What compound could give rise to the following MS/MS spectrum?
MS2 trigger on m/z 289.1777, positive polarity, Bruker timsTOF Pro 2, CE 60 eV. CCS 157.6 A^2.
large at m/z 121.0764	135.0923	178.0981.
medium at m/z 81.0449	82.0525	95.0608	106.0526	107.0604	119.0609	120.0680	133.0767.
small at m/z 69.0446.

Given [M+H]+, one obtains M = 289.1777 - 1.0073 = 288.1704 Da.
10 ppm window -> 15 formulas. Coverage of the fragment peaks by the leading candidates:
C14H20N6O +2.0 ppm, 100%
C11H21FN6O2 -2.0 ppm, 74%
C12H25N4O2P -3.8 ppm, 74%
C11H24N6OS -9.7 ppm, 74%
Fragments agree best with C14H20N6O, which has 8 rings plus double bonds and a +2.0 ppm error.
So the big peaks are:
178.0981 C9H12N3O+, loss of C5H9N3
135.0923 C8H11N2+, loss of C6H10N4O
121.0764 C7H9N2+, loss of C7H12N4O
119.0609 C7H7N2+, loss of C7H14N4O
81.0449 C4H5N2+, loss of C10H16N4O
Cleaved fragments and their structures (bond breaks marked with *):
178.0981 *C(=O)NCC1CCn2ccnc2C1
135.0923 *CC1CCn2ccnc2C1
121.0764 *C1CCn2ccnc2C1
119.0609 *C1CCn2ccnc2C1
Spectrum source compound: O=C(NCCn1cccn1)NCC1CCn2ccnc2C1, C14H20N6O.
